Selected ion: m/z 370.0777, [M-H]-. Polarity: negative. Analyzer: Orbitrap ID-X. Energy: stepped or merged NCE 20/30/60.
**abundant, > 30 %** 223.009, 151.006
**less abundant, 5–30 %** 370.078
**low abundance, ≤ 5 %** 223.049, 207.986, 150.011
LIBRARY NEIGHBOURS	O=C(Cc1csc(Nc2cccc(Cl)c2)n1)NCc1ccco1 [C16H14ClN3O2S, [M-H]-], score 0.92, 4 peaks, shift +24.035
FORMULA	C19H18ClN3OS
PRECURSOR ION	C19H17ClN3OS-
FRAGMENTS	223.009 C10H8ClN2S-
SMILES	O=C(Cc1csc(Nc2cccc(Cl)c2)n1)NCCc1ccccc1
